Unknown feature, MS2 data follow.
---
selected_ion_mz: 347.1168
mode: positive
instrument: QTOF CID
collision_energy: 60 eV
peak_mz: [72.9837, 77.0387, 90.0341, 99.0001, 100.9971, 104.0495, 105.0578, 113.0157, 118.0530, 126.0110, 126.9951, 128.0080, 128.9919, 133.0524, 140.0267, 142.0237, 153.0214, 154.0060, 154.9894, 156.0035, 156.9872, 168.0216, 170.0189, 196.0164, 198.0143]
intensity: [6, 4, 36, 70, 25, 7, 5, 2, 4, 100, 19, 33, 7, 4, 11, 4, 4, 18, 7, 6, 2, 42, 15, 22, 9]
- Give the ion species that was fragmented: [M+H]+
- Neutral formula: C18H19ClN2O3
- Compound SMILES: CC(=O)Nc1ccc(Cl)c(C(=O)NCCOc2ccc(C)cc2)c1
